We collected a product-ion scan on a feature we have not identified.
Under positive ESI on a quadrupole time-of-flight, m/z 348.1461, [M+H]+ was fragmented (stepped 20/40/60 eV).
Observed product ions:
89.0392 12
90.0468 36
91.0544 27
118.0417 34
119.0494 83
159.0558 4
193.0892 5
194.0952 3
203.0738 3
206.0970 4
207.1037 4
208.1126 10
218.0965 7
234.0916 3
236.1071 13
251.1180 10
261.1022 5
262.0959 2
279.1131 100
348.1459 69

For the [M+H]+ case the neutral comes to 348.1461 - 1.0073 = 347.1388 Da.
Only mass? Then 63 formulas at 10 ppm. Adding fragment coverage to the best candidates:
C11H19ClFN9O +0.9 ppm, 92%
C10H19FN9O2P +1.4 ppm, 95%
C16H18FN5O3 -1.6 ppm, 95%
C19H17N5O2 +1.7 ppm, 95%
C11H21N7O4S +3.6 ppm, 94%
Result: C19H17N5O2 (+1.7 ppm, RDBE 14). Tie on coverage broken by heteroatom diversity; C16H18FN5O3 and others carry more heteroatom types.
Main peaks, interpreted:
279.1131 C17H15N2O2+, loss of C2H3N3
251.1180 C16H15N2O+, loss of C3H3N3O
236.1071 C16H14NO+, loss of C3H4N4O
119.0494 C8H7O+, loss of C11H11N5O
91.0544 C7H7+, loss of C12H11N5O2; benzyl/tropylium
90.0468 C7H6+, loss of C12H12N5O2
89.0392 C7H5+, loss of C12H13N5O2
Verdict: O=C(Nc1ccc2c(c1)C(=O)NCC2)c1ccc(Cn2cncn2)cc1 (formula C19H17N5O2).
